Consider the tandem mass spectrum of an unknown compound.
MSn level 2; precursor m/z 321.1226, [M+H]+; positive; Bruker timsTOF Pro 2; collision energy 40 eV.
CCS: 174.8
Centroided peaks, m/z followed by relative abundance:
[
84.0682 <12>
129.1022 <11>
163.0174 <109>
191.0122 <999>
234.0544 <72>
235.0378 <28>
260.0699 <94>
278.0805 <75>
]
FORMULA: C14H16F4N2O2
SMILES: O=C(c1ccc(F)c(C(F)(F)F)c1)N1CCN(CCO)CC1
